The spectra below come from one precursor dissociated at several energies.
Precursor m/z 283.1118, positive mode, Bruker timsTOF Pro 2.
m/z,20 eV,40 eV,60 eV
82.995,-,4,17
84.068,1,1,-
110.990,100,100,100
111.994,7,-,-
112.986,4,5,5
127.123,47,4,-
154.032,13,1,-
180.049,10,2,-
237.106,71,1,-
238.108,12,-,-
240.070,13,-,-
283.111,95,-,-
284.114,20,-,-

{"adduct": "[M+H]+", "formula": "C13H18N2O3S", "smiles": "CCC(C(=O)O)N1CCN(C(=O)c2cccs2)CC1"}
